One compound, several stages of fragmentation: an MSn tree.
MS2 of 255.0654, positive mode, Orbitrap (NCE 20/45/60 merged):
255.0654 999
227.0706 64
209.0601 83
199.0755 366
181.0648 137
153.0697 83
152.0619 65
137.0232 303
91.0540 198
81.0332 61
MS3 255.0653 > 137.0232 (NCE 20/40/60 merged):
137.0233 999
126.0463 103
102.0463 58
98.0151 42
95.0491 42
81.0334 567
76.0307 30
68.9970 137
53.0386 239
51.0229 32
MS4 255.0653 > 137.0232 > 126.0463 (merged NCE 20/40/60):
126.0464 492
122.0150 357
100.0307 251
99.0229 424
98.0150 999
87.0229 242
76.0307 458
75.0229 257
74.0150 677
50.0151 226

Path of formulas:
C15H11O4+ -(C8H6O)-> C7H5O3+
Adduct: [M+H]+
Formula: C15H10O4
Class: Aurone flavonoids
Np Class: Shikimates and Phenylpropanoids / Flavonoids / Aurones
Smiles: O=C1C(=Cc2ccc(O)cc2)Oc2cc(O)ccc21
Name: Hispidol
Reported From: Retama raetam, Glycine max
